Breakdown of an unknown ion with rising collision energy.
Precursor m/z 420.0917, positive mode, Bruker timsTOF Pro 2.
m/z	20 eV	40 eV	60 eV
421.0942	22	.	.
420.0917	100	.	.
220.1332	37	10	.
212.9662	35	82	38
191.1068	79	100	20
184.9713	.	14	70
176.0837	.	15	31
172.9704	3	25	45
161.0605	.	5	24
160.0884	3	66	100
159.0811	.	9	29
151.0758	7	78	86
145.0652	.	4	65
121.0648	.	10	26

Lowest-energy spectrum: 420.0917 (C19H23BrN3O3+) on top. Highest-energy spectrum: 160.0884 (C9H10N3+) on top.
- Which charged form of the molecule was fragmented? [M+H]+
- Which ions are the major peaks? 220.1332 C13H18NO2+, 212.9662 C7H6BrN2O+, 191.1068 C12H15O2+, 184.9713 C6H6BrN2+, 176.0837 C9H10N3O+, 172.9704 C5H6BrN2+, 161.0605 C10H9O2+, 160.0884 C9H10N3+
- Chemical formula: C19H22BrN3O3
- Structure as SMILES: COc1ccc(C2CCCN2CC(=O)Nc2ccc(Br)cn2)cc1OC
